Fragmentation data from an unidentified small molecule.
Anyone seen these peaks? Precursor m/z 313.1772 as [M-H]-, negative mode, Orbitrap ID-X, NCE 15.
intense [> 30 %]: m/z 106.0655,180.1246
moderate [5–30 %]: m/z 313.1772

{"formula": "C16H22N6O", "smiles": "Cc1ccccc1NC(=O)Nc1cnc(N(C)C)nc1N(C)C"}
